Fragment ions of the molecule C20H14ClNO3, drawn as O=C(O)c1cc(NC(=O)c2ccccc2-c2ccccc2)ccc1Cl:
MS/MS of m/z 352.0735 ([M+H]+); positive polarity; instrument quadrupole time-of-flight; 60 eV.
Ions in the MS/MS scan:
m/z (Th)  Abund     assignment
-----------------------------
127.055   4
151.055   15        C12H7+
152.063   100       C12H8+
153.070   82        C12H9+
181.065   14        C13H9O+
